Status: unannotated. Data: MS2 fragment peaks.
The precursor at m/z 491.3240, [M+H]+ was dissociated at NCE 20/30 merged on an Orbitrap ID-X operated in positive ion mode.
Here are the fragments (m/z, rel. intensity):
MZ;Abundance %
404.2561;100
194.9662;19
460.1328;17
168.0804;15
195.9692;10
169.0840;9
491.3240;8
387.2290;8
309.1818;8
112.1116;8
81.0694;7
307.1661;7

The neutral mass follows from [M+H]+ as 491.3240 - 1.0073 = 490.3167 Da.
Formula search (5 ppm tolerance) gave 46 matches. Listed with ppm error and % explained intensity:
C23H43FN4O6 +0.1 ppm, 71%
C27H38N8O -0.3 ppm, 74%
C29H41F3N2O -0.8 ppm, 74%
Parsimony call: C27H38N8O (-0.3 ppm, RDBE 13) beats C29H41F3N2O, which covers the fragments equally but needs more heteroatom kinds.
Subformula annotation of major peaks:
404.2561 C23H30N7+, loss of morpholine (C4H9NO)
387.2290 C23H27N6+, loss of C4H12N2O
309.1818 C17H21N6+, loss of C10H18N2O
307.1661 C17H19N6+, loss of C10H20N2O
81.0694 C6H9+, loss of C21H30N8O
The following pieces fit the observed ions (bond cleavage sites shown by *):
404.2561 *Cc1ccc(Nc2nc(NC3CCC(N)CC3)nc3c2ncn3C2CCCC2)cc1
387.2290 *Cc1ccc(Nc2nc(NC3CCC(*)CC3)nc3c2ncn3C2CCCC2)cc1
309.1818 *Cc1ccc(Nc2nc(N*)nc3c2ncn3C2CCCC2)cc1
307.1661 *Cc1ccc(Nc2nc(N*)nc3c2ncn3C2CCCC2)cc1
The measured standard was FLT3-IN-3 (C27H38N8O), SMILES NC1CCC(Nc2nc(Nc3ccc(CN4CCOCC4)cc3)c3ncn(C4CCCC4)c3n2)CC1.
